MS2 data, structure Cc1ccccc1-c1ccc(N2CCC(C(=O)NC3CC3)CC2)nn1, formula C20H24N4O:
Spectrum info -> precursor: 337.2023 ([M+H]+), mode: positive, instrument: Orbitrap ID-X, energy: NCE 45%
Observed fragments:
**5-30%** 171.0916 [C11H11N2+]; 224.1183 [C14H14N3+]; 251.1416; 262.1340 [C17H16N3+]; 337.2019 [C20H25N4O+]
**>30%** 198.1024 [C12H12N3+]; 252.1494 [C16H18N3+]; 280.1444 [C17H18N3O+]
